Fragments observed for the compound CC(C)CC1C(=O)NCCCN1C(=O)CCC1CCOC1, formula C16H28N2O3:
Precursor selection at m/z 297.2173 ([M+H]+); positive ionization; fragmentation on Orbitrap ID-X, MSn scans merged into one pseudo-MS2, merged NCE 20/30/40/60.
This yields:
# mass/charge	norm. int.	Ion
44.0495	14	C2H6N+
81.0697	8	C6H9+
83.0490	22	C5H7O+
100.1120	7	C6H14N+
110.0963	7	C7H12N+
128.1068	10	C7H14NO+
143.1543	19	C8H19N2+
156.1018	18	C8H14NO2+
171.1492	28	C9H19N2O+
184.1332	100	C10H18NO2+
269.2224	22	C15H29N2O2+
297.2173	26	C16H29N2O3+
